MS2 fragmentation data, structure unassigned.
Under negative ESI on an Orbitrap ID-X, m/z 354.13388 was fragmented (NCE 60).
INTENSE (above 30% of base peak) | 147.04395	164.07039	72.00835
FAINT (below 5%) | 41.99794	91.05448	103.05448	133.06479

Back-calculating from [M-H]-, 354.13388 + 1.0073 yields a neutral mass of 355.1412 Da.
The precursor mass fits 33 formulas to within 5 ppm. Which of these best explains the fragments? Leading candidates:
C15H22ClN5O3 +0.1 ppm, 100%
C14H22N5O4P +0.6 ppm, 100%
C13H18FN7O4 +2.0 ppm, 100%
C20H21NO5 -2.3 ppm, 100%
Fragment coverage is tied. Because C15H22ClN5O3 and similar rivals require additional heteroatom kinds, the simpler C20H21NO5 is chosen (-2.3 ppm; RDBE 11).
Assign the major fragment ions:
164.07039 C9H10NO2-, loss of C11H10O3
147.04395 C9H7O2-, loss of C11H13NO3
91.05448 C7H7-, loss of C13H13NO5
72.00835 C2H2NO2-, loss of C18H18O3
41.99794 CNO-, loss of C19H20O4; cyanate
Everything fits O=C(Cc1ccc2c(c1)OCCCO2)NC(Cc1ccccc1)C(=O)O, a C20H21NO5 molecule.
